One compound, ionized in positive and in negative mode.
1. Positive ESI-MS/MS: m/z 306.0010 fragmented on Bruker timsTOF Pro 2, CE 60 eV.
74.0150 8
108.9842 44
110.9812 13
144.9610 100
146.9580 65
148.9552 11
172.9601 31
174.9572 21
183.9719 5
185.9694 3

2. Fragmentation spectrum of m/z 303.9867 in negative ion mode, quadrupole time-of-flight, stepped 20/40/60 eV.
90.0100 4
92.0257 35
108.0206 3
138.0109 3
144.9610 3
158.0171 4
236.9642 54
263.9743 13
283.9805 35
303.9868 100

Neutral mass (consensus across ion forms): 304.9937 from 306.0010 as [M+H]+; 304.9940 from 303.9867 as [M-H]-
{"formula": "C11H7Cl2F2N3O", "fragments": "from the [M+H]+ precursor, 144.9610 C6H3Cl2+, 108.9842 C6H2Cl+", "smiles": "O=C(Nc1cnn(C(F)F)c1)c1cc(Cl)cc(Cl)c1"}
